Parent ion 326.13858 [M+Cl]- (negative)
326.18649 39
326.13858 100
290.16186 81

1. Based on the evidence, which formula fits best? C14H21N5O2
2. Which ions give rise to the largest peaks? 290.16186 C14H20N5O2-
3. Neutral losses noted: ClH (hydrogen chloride) to 290.16186
4. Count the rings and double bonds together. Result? 7
5. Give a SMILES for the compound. CN(C)C(=O)CN1CCC(NC(=O)c2ccnnc2)CC1
6. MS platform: Orbitrap ID-X
7. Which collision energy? NCE 15
